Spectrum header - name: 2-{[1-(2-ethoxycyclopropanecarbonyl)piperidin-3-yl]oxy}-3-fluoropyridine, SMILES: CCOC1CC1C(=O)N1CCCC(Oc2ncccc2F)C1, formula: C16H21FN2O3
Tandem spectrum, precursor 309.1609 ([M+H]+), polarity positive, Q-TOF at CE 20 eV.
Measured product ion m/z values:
- BIG PEAKS: 309.1611 196.1338 84.0807
- MID-SIZE PEAKS: 168.1023 150.0920
- SMALL PEAKS: 197.1088 85.0288
Collision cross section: 166.4
